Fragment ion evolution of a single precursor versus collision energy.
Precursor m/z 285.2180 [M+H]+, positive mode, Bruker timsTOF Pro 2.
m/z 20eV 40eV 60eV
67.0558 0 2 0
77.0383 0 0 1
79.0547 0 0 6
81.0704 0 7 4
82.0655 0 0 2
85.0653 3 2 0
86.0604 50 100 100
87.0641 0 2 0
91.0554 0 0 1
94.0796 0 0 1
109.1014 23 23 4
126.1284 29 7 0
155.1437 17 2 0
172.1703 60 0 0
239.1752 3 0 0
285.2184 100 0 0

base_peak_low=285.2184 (C15H29N2O3+); base_peak_high=86.0604 (C4H8NO+)
fragments: 172.1703 C10H22NO+; 155.1437 C10H19O+; 126.1284 C8H16N+; 109.1014 C8H13+; 86.0604 C4H8NO+
formula: C15H28N2O3
smiles: CCOC1CC(NC(=O)C2COCCN2)C1(CC)CC
